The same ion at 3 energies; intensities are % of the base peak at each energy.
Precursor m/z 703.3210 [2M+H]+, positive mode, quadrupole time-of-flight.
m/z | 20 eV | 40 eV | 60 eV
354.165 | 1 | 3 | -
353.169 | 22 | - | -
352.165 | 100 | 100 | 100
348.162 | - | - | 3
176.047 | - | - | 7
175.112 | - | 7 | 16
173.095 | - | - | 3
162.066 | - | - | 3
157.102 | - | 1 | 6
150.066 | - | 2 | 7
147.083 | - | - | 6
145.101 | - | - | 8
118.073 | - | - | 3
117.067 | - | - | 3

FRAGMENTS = 352.165 C20H22N3O3+; 175.112 C12H15O+
FORMULA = C20H21N3O3
NAME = N-{3-methyl-[1,2]oxazolo[5,4-b]pyridin-5-yl}-4-(4-methylphenyl)oxane-4-carboxamide
SMILES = Cc1ccc(C2(C(=O)Nc3cnc4onc(C)c4c3)CCOCC2)cc1
